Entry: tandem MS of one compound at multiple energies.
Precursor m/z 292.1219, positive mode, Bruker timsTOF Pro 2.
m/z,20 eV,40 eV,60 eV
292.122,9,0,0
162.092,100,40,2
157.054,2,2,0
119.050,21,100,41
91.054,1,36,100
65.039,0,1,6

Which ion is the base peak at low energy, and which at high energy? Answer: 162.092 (C10H12NO+) and 91.054 (C7H7+), respectively.
Anyone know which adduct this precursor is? [M+H]+
Assign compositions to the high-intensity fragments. 162.092 C10H12NO+; 119.050 C8H7O+; 91.054 C7H7+
Suggest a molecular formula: C15H18ClN3O
In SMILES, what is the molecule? Cc1ccc(C(=O)NCCn2nc(C)c(Cl)c2C)cc1
